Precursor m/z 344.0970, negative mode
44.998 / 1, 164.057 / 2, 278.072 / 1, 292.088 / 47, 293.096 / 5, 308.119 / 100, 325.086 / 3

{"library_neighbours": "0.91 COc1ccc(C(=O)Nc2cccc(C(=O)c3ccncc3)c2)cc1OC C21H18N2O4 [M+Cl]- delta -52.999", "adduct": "[M+Cl]-", "formula": "C18H16FN3O", "fragments": "308.119 C18H15FN3O-; 293.096 C17H12FN3O-; 292.088 C17H11FN3O-", "class": "Isoquinolones and derivatives", "groups": "benzene ring; pyridine; imidazole; aryl fluoride", "smiles": "[nH]1ccc2c3nc(C(C)(C)C)[nH]c3c3ccc(F)cc3c2c1=O", "name": "Pyridone 6", "instrument": "Orbitrap ID-X", "collision_energy": "NCE 15/20/60 merged"}
